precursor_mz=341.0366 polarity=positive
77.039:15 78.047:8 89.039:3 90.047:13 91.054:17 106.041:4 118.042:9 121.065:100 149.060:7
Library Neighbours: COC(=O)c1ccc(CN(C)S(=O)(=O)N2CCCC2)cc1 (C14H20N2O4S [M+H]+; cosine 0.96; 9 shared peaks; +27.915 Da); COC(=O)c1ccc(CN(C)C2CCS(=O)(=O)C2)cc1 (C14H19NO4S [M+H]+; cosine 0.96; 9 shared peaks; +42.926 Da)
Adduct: [M+H]+
Candidate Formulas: C10H11F6O4P (-1.7 ppm), C14H13ClN2O4S (+2.6 ppm), C8H13F4N2O4PS (+6.9 ppm); 137 CHNOPSFCl formulas within 10 ppm
Formula: C14H13ClN2O4S
Precursor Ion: C14H14ClN2O4S+
Fragments: 121.065 C8H9O+, 91.054 C7H7+, 90.047 C7H6+, 78.047 C6H6+, 77.039 C6H5+
Diagnostic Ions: 91.054 = benzyl/tropylium; 77.039 = phenyl
Smiles: COC(=O)c1ccc(CS(=O)(=O)Nc2ncccc2Cl)cc1
Name: methyl 4-{[(3-chloropyridin-2-yl)sulfamoyl]methyl}benzoate
Instrument: Bruker timsTOF Pro 2
Collision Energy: 60 eV
Ccs: 166.2
